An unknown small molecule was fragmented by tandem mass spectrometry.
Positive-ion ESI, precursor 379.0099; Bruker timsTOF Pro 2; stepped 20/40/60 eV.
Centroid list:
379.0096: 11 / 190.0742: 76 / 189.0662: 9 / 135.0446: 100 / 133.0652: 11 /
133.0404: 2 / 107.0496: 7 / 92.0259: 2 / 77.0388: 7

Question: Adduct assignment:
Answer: [M+H]+
Question: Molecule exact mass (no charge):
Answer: 378.0015
Question: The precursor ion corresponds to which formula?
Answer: C16H13BrFN2O3+
Question: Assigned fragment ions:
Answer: 190.0742 C10H10N2O2+, 189.0662 C10H9N2O2+, 107.0496 C7H7O+, 77.0388 C6H5+
Question: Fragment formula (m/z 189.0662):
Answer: C10H9N2O2+
Question: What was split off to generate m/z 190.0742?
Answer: C6H3BrFO
Question: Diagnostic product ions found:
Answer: 77.0388 = phenyl
Question: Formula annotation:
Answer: C16H12BrFN2O3
Question: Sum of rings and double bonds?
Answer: 11
Question: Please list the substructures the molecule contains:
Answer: methoxy, benzene ring, aryl fluoride, aryl bromide
Question: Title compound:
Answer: 2-[(4-bromo-2-fluorophenoxy)methyl]-5-(4-methoxyphenyl)-1,3,4-oxadiazole
Question: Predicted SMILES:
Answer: COc1ccc(-c2nnc(COc3ccc(Br)cc3F)o2)cc1
